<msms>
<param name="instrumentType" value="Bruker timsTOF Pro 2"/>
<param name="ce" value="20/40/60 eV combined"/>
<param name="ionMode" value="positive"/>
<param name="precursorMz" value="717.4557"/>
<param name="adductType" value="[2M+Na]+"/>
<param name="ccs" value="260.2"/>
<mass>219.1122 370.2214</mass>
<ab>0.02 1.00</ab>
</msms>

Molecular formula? C18H29N5O2. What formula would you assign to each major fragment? 370.2214 C18H29N5NaO2+. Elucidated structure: CC(=O)N1CCC(CCNC(=O)N2CCCCC2c2cn[nH]c2)CC1. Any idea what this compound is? N-[2-(1-acetylpiperidin-4-yl)ethyl]-2-(1H-pyrazol-4-yl)piperidine-1-carboxamide.
